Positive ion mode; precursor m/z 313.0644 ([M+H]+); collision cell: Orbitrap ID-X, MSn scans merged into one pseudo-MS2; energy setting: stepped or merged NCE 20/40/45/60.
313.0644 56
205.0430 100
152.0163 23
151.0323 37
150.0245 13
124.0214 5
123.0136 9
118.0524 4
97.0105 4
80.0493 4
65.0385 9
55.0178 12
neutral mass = 312.0569
formula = C16H12N2O3S
fragments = 205.0430 C10H9N2OS+, 151.0323 C7H7N2S+, 150.0245 C7H6N2S+, 65.0385 C5H5+, 55.0178 C3H3O+
smiles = c1(NC(=O)C2COc3ccccc3O2)ccc2ncsc2c1
